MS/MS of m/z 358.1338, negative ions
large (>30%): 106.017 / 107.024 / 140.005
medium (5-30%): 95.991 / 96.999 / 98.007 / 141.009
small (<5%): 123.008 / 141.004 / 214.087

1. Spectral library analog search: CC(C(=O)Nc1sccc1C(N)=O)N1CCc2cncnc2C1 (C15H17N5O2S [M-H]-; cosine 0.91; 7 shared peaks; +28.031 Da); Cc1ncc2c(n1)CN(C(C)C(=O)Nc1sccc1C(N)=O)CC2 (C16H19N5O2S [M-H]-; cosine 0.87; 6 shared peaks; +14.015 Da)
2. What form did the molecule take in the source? [M-H]-
3. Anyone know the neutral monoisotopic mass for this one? 359.1416
4. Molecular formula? C17H21N5O2S
5. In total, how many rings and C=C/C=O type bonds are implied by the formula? 10
6. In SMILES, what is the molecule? C(N)(=O)c1ccsc1NC(=O)C(C)N1CCc2cnc(CC)nc2C1
7. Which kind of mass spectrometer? Bruker timsTOF Pro 2
8. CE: 60 eV
9. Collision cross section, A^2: 266.0
